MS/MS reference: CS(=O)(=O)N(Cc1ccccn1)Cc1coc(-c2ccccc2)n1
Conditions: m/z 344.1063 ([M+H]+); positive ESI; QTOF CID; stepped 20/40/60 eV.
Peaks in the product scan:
77.040:8 = C6H5+,93.058:9 = C6H7N+,103.055:100,130.066:23 = C9H8N+,158.061:55 = C10H8NO+,173.072:10 = C10H9N2O+,264.114:12 = C16H14N3O+,265.121:10 = C16H15N3O+,344.107:36 = C17H18N3O3S+
